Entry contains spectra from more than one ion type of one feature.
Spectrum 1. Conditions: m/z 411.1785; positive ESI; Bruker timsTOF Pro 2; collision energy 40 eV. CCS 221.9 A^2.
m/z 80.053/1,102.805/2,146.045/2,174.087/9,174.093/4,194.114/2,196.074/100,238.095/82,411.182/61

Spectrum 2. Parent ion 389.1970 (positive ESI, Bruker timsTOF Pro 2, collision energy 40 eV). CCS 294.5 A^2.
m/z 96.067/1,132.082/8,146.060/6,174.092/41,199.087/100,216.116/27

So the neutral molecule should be 388.1893 from 411.1785 as [M+Na]+; 388.1897 from 389.1970 as [M+H]+.
Question: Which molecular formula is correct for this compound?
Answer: C23H24N4O2
Question: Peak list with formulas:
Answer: from the [M+Na]+ precursor, 238.095 C12H13N3NaO+; 196.074 C11H11NNaO+; 174.093 C11H12NO+
Question: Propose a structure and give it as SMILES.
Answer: Cc1ccc(-n2nc(C(=O)NC(C)c3ccc4c(c3)CCC(=O)N4)cc2C)cc1
Question: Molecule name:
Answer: 5-methyl-1-(4-methylphenyl)-N-[1-(2-oxo-1,2,3,4-tetrahydroquinolin-6-yl)ethyl]-1H-pyrazole-3-carboxamide
